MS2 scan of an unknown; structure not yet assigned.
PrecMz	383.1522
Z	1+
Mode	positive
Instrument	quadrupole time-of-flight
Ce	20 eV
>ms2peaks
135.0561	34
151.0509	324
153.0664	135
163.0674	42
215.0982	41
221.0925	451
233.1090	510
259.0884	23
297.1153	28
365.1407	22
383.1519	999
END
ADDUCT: [M+H]+
FORMULA: C20H19FN4O3
GROUPS: amide, phenol, benzene ring, pyridine, pyrazole, aryl fluoride
SMILES: O=C(NCc1ccnc(O)c1)C1CCOC1c1cnn(-c2ccccc2F)c1
